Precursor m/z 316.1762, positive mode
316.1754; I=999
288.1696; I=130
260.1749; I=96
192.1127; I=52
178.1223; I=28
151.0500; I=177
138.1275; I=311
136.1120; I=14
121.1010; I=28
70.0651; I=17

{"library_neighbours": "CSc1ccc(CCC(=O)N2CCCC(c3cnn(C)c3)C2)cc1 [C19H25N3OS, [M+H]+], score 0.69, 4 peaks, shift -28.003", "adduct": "[M+H]+", "formula": "C16H21N5O2", "fragments": "138.1275 C9H16N+", "rdbe": "9", "smiles": "Cc1cn2nnc(C(=O)N3CCCC3C3CCCC3)c2c(=O)[nH]1", "instrument": "Orbitrap ID-X", "collision_energy": "15% (normalized)"}
